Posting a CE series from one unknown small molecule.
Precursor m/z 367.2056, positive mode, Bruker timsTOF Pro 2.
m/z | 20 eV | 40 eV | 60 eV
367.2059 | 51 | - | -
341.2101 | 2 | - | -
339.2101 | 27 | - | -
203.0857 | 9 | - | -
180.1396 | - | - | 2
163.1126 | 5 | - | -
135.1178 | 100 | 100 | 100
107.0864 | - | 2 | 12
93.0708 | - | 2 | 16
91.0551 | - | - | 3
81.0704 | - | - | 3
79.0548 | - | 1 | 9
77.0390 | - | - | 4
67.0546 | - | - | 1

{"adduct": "[M+H]+", "fragments": "339.2101 C18H31N2O2S+, 135.1178 C10H15+, 107.0864 C8H11+, 93.0708 C7H9+", "formula": "C19H30N2O3S", "smiles": "CC1(S(=O)(=O)N2CCN(C(=O)C34CC5CC(CC(C5)C3)C4)CC2)CC1"}
